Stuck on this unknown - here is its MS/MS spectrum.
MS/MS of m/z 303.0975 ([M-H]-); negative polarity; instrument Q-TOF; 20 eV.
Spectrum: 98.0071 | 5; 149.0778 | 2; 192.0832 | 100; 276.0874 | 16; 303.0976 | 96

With [M-H]- as the ion type, we get M = 303.0975 + 1.0073 = 304.1048.
50 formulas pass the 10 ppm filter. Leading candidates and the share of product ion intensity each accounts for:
C10H16F4N2O4 +0.5 ppm, 100%
C16H17FN2OS +0.7 ppm, 100%
C13H15F3N2O3 +4.3 ppm, 100%
Fragment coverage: C16H17FN2OS equals C10H16F4N2O4. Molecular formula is C16H17FN2OS (+0.7 ppm, RDBE 9).
Subformula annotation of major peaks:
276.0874 C15H15FNOS-, loss of hydrogen cyanide (CHN)
192.0832 C11H11FNO-, loss of C5H5NS
98.0071 C4H4NS-, loss of C12H12FNO
Parts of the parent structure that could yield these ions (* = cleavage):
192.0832 *NC(=O)C1CC(c2ccc(F)cc2)C1
98.0071 *c1scnc1C
Annotation: Cc1ncsc1CNC(=O)C1CC(c2ccc(F)cc2)C1, C16H17FN2OS
Without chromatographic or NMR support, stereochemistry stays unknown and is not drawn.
